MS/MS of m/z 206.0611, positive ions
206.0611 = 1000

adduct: [M+H]+
neutral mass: 205.0539
formula: C11H8FNO2
instrument: Orbitrap ID-X
collision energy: NCE 20%
